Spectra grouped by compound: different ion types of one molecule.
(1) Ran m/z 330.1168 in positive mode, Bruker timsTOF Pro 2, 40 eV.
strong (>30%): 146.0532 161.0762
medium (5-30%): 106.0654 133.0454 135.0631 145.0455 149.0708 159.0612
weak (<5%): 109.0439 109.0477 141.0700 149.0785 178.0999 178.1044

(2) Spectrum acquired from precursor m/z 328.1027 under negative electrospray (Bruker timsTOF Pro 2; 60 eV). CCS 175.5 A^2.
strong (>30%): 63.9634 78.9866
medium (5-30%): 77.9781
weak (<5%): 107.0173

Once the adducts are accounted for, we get 329.1095 from 330.1168 as [M+H]+; 329.1100 from 328.1027 as [M-H]-.
Q: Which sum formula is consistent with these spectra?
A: C15H20FNO4S
Q: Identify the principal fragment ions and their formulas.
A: from the [M-H]- precursor, 78.9866 CH3O2S-, 77.9781 CH2O2S-, 63.9634 O2S-
Q: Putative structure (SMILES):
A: CCS(=O)(=O)CC(=O)NCC1CCOC1c1ccc(F)cc1
Q: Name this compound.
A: 2-(ethanesulfonyl)-N-{[(2R,3S)-2-(4-fluorophenyl)oxolan-3-yl]methyl}acetamide
